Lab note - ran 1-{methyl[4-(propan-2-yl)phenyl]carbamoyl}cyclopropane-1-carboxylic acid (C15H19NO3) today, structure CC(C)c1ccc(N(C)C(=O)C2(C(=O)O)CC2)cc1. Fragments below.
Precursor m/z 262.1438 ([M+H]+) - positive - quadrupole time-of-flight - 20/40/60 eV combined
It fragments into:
77.039 / 3 <C6H5+>; 91.055 / 2 <C7H7+>; 95.013 / 18 <C5H3O2+>; 106.066 / 5 <C7H8N+>; 113.024 / 36 <C5H5O3+>; 120.081 / 27; 134.060 / 11 <C8H8NO+>; 135.105 / 8 <C9H13N+>; 150.128 / 38 <C10H16N+>; 169.053 / 2 <C11H7NO+>; 184.076 / 2 <C12H10NO+>; 202.087 / 100 <C12H12NO2+>; 244.134 / 5 <C15H18NO2+>; 262.144 / 5 <C15H20NO3+>
